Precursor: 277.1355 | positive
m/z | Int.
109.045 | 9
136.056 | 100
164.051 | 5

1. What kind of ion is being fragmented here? [M+H]+
2. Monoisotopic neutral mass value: 276.1274
3. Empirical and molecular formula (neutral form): C15H17FN2O2
4. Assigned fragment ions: 164.051 C9H7FNO+, 136.056 C8H7FN+, 109.045 C7H6F+
5. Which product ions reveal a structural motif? 109.045 = fluorobenzyl
6. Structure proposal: CC1(C)CC1NC(=O)CN1C(=O)Cc2cc(F)ccc21
7. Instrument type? Bruker timsTOF Pro 2
8. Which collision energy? 40 eV
9. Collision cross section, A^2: 164.8
